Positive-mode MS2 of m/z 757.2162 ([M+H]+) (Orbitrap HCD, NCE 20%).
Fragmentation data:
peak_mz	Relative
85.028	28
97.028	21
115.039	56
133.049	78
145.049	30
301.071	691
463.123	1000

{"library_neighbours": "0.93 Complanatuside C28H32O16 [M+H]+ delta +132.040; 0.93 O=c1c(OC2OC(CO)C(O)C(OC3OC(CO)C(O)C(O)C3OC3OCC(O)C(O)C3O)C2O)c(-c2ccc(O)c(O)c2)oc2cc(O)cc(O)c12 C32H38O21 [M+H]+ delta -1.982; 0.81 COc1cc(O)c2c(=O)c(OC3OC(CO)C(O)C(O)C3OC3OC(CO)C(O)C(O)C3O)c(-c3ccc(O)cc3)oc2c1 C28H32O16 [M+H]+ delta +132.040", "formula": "C33H40O20", "smiles": "COc1cc(O)c2c(=O)c(OC3OC(CO)C(O)C(O)C3OC3OCC(O)(CO)C3O)c(-c3ccc(OC4OC(CO)C(O)C(O)C4O)cc3)oc2c1", "name": "Complanatoside b"}
